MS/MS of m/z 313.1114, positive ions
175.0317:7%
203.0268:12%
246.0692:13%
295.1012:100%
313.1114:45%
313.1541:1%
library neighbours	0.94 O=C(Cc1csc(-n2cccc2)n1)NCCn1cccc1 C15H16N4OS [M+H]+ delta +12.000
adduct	[M+H]+
formula	C16H16N4OS
smiles	O=C(Cc1csc(-c2ccccn2)n1)NCCn1cccc1
instrument	Orbitrap ID-X
collision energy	NCE 20%
